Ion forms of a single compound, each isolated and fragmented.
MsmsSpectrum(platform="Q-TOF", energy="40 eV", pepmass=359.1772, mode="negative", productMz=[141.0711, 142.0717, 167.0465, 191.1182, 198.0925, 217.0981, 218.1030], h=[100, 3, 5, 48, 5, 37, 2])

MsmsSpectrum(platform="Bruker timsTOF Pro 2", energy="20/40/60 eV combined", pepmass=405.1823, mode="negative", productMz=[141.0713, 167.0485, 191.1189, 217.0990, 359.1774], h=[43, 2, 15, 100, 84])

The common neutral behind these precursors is 360.1845 from 359.1772 as [M-H]-; 360.1841 from 405.1823 as [M+HCOO]-.
FORMULA	C23H24N2O2
FRAGMENTS	from the [M-H]- precursor, 217.0981 C12H13N2O2-; 198.0925 C13H12NO-; 191.1182 C11H15N2O-; 141.0711 C11H9-
SMILES	O=C(CNC(=O)Cc1cccc2ccccc12)NCCCc1ccccc1
